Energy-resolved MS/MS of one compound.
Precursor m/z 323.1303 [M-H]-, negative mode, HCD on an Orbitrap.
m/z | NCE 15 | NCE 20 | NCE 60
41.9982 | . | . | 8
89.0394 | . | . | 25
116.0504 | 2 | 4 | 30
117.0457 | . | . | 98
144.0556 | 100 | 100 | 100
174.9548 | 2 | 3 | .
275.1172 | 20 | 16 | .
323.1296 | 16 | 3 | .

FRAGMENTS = 144.0556 C8H6N3-; 116.0504 C8H6N-; 89.0394 C7H5-
FORMULA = C18H17FN4O
SMILES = Cc1cccc(C(=O)NCCn2cc(-c3ccccc3)nn2)c1F
